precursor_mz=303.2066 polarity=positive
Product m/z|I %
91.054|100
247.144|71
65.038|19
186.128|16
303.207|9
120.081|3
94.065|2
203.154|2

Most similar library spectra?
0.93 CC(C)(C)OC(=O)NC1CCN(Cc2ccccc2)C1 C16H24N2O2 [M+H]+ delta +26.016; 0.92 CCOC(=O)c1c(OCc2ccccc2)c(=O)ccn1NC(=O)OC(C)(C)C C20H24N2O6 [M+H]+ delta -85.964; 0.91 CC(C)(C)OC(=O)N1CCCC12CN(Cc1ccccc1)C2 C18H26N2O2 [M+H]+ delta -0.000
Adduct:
[M+H]+
What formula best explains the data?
C18H26N2O2
Give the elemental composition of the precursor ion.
C18H27N2O2+
Major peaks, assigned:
247.144 C14H19N2O2+; 186.128 C13H16N+; 120.081 C8H10N+; 91.054 C7H7+; 65.038 C5H5+
Notable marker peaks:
91.054 = benzyl/tropylium
Sum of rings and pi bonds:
7
Annotated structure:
CC(C)(C)OC(=O)NC1CN(Cc2ccccc2)CC12CC2
Which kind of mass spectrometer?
Orbitrap ID-X, MSn scans merged into one pseudo-MS2
Collision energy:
merged NCE 20/30/40/60
